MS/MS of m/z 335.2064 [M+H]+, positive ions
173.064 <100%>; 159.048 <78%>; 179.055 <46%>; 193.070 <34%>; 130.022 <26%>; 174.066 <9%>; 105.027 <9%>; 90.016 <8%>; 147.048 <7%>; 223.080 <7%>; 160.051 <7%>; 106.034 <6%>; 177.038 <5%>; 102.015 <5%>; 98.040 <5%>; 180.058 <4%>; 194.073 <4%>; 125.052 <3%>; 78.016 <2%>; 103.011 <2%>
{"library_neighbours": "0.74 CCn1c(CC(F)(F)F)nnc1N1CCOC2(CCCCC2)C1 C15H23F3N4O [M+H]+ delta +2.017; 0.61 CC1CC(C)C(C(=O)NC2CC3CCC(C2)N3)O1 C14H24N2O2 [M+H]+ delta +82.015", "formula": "C15H25F3N4O", "fragments": "223.080 C7H10F3N4O+, 193.070 C6H8F3N4+, 179.055 C5H6F3N4+", "smiles": "CC(C)Cn1c(CC(F)(F)F)nnc1N1CCOC(C(C)C)C1", "instrument": "Bruker timsTOF Pro 2", "collision_energy": "60 eV", "ccs": "176.0"}
